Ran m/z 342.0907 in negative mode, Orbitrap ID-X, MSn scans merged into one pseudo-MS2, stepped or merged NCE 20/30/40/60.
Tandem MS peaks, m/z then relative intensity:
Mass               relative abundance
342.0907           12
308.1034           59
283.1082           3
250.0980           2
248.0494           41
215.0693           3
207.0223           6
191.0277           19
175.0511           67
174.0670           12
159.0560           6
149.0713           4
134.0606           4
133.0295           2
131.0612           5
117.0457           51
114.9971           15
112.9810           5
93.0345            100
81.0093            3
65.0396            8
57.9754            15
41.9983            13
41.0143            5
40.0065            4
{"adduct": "[M-H]-", "formula": "C17H17N3O3S", "smiles": "Cc1ccc(C(=O)NNC(=S)NC(=O)COc2ccccc2)cc1"}
